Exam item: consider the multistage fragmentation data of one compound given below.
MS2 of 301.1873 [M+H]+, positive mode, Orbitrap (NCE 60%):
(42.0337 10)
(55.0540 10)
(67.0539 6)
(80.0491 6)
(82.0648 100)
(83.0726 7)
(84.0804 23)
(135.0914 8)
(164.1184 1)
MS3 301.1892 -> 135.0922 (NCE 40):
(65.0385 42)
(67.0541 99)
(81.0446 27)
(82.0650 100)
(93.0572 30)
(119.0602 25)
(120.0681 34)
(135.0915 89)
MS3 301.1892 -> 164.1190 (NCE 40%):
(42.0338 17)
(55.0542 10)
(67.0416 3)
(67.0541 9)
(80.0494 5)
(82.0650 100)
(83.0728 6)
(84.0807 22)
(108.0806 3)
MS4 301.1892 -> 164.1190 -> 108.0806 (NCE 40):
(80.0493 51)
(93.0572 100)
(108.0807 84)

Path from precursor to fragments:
C14H21N8+ -(C6H10N6)-> C8H11N2+
C14H21N8+ -(C5H7N5)-> C9H14N3+ -(C2H4N2)-> C7H10N+
FORMULA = C14H20N8
SMILES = c1(C2CC2)cn(C2CCN(Cc3nnnn3C3CC3)C2)nn1
